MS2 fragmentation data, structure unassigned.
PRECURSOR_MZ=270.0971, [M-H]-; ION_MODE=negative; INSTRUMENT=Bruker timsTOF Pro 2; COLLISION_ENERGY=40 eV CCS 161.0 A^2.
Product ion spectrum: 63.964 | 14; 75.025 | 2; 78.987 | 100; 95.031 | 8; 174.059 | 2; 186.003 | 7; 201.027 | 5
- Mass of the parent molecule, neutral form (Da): 271.1042
- Ion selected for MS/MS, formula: C13H17FNO2S-
- Write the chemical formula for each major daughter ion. 201.027 C8H8FNO2S-, 186.003 C7H5FNO2S-, 95.031 C6H4F-, 78.987 CH3O2S-, 63.964 O2S-
- Fragment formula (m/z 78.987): CH3O2S-
- Anyone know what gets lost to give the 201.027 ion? C5H9
- What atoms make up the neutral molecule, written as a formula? C13H18FNO2S
- How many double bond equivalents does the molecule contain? 5
- Which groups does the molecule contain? sulfonamide; benzene ring; aryl fluoride
- Report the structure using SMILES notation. CS(=O)(=O)NC(c1cccc(F)c1)C1CCCC1
- Compound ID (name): N-[cyclopentyl(3-fluorophenyl)methyl]methanesulfonamide
